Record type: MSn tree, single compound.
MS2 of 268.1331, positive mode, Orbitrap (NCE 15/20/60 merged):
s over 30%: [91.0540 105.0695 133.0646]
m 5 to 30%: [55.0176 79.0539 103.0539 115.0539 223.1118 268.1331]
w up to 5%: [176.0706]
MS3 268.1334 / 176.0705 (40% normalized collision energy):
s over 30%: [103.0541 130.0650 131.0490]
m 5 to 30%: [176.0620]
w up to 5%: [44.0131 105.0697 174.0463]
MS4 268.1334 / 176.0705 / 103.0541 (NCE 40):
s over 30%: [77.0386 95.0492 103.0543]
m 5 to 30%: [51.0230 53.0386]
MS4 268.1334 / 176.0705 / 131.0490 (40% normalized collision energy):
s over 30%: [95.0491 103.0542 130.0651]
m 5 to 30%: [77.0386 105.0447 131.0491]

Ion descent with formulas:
C17H18NO2+, minus C7H8 gives C10H10NO2+, minus C2H3NO2 gives C8H7+
C17H18NO2+, minus C7H8 gives C10H10NO2+, minus CH3NO gives C9H7O+
ADDUCT: [M+H]+
FORMULA: C17H17NO2
SMILES: C(=O)(NCc1ccccc1)C1OCCc2ccccc21
NAME: N-benzyl-3,4-dihydro-1H-isochromene-1-carboxamide
